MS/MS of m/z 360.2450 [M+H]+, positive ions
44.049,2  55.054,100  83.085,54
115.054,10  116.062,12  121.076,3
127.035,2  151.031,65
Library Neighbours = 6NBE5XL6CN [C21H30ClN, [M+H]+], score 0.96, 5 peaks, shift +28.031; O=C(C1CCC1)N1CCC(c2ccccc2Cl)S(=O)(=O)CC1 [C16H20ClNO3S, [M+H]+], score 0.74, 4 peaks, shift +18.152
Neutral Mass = 359.2380
Formula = C23H34ClN
Precursor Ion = C23H35ClN+
Fragments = 151.031 C9H8Cl+, 116.062 C9H8+, 115.054 C9H7+, 83.085 C6H11+, 55.054 C4H7+
Rdbe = 7
Smiles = CCN(CC=Cc1ccc(C2CCCCC2)c(Cl)c1)C1CCCCC1
Instrument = Orbitrap ID-X
Collision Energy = NCE 60
